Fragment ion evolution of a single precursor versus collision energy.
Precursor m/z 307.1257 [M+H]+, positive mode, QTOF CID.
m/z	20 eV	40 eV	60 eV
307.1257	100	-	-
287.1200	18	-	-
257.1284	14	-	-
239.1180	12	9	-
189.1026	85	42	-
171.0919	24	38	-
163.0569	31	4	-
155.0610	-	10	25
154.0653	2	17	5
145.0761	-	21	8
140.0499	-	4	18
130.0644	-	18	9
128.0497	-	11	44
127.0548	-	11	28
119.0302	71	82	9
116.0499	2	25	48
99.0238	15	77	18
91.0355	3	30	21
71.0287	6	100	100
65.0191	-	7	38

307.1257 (C16H17F2N2O2+) dominates at low energy and 71.0287 (C4H4F+) at high energy.
Which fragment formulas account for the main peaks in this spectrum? 287.1200 C16H16FN2O2+; 257.1284 C15H17N2O2+; 239.1180 C15H15N2O+; 189.1026 C11H13N2O+; 171.0919 C11H11N2+; 163.0569 C7H9F2O2+; 154.0653 C11H8N+; 145.0761 C9H9N2+
Give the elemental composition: C16H16F2N2O2
Annotation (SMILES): CC1C(C(=O)N2CCOC(c3cccc(C#N)c3)C2)C1(F)F
